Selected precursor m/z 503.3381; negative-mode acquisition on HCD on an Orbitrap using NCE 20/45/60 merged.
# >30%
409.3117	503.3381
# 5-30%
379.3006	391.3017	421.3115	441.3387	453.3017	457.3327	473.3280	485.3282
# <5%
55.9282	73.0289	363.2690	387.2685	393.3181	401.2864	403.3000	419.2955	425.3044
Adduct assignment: [M-H]-. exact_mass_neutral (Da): 504.3451. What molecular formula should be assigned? C30H48O6. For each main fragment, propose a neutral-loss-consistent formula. 421.3115 C29H41O2-; 409.3117 C28H41O2-; 379.3006 C27H39O-. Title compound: arjungenin. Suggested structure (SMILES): CC1(C)CCC2(C(=O)O)CCC3(C)C(=CCC4C5(C)CC(O)C(O)C(C)(CO)C5CCC43C)C2C1O.
